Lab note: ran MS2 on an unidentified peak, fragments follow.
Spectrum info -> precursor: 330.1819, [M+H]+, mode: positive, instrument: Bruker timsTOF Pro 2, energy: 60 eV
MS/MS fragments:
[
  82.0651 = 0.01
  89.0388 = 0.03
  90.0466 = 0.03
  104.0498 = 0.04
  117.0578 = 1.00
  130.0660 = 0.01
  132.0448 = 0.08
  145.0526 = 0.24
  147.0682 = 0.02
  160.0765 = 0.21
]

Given [M+H]+, one obtains M = 330.1819 - 1.0073 = 329.1746 Da.
Formula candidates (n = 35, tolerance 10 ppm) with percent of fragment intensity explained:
C11H23N9OS 0.0 ppm, 100%
C18H23N3O3 +2.1 ppm, 100%
C12H24N7O2P +5.2 ppm, 100%
Tie-break: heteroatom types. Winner C18H23N3O3 (+2.1 ppm, RDBE 9); runner-up C11H23N9OS needs more element kinds.
With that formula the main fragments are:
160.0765 C10H10NO+, loss of C8H14N2O2
145.0526 C9H7NO+, loss of C9H17N2O2
132.0448 C8H6NO+, loss of C10H18N2O2
117.0578 C8H7N+, loss of C10H17N2O3
104.0498 C7H6N+, loss of C11H18N2O3
90.0466 C7H6+, loss of C11H18N3O3
Identification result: 2-{1-[2-(5-methoxy-1H-indol-1-yl)acetyl]piperidin-4-yl}acetamide (C18H23N3O3) with SMILES COc1ccc2c(ccn2CC(=O)N2CCC(CC(N)=O)CC2)c1.
